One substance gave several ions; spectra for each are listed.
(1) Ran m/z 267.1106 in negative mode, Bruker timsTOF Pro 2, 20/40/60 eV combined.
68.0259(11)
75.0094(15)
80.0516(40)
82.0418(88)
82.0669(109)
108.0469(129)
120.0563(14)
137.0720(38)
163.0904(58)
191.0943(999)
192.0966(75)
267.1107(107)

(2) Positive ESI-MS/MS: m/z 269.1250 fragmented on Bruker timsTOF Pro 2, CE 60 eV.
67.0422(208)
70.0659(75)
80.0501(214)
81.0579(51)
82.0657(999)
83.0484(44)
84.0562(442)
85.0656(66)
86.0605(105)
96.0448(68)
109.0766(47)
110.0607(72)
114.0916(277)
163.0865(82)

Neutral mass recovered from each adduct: 268.1179 from 267.1106 as [M-H]-; 268.1177 from 269.1250 as [M+H]+.
Q: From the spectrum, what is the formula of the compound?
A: C11H16N4O4
Q: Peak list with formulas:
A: from the [M-H]- precursor, 191.0943 C9H11N4O-, 108.0469 C6H6NO-, 82.0669 C5H8N-, 82.0418 C3H4N3-, 80.0516 C5H6N-
Q: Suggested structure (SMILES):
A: COCC1(C(=O)O)CCCN1C(=O)c1cnnn1C
